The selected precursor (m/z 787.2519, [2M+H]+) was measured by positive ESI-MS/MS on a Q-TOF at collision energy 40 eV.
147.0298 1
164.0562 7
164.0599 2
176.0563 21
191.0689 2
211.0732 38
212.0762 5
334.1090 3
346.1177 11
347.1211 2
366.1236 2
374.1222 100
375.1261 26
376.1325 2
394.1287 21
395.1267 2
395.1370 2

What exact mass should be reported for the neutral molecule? 393.1213
Proposed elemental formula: C18H15F4N5O
Which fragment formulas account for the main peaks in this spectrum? 394.1287 C18H16F4N5O+; 211.0732 C12H10F3+; 176.0563 C7H6N5O+; 164.0562 C6H6N5O+
List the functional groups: amide, benzene ring, pyridine, piperidine, trifluoromethyl
Predicted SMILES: O=C(c1ccc2[nH]nnc2n1)N1CCC(F)(c2ccccc2C(F)(F)F)CC1
